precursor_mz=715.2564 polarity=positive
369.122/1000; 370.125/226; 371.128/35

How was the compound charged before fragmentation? [2M+Na]+. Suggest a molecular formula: C18H19FN2O4. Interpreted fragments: 369.122 C18H19FN2NaO4+. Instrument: Bruker timsTOF Pro 2. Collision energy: 20/40/60 eV combined. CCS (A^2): 272.1.
